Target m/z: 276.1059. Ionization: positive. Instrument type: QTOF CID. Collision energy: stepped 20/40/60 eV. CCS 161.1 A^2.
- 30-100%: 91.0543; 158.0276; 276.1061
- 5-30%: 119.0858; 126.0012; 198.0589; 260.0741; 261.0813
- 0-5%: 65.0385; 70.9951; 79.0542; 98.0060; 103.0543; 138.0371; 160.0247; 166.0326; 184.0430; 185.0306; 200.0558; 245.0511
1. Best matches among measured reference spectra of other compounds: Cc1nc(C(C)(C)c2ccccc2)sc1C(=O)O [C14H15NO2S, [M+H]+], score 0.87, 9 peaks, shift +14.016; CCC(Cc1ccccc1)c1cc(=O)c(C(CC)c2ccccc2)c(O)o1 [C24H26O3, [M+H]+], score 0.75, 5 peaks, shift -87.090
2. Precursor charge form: [M+H]+
3. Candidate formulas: C15H17NO2S (+2.3 ppm), C12H16ClF2N3 (-5.3 ppm), C10H17F4NOS (+7.0 ppm); 25 CHNOPSFCl formulas within 10 ppm
4. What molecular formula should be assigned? C15H17NO2S
5. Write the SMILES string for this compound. COC(=O)c1sc(C(C)(C)c2ccccc2)nc1C
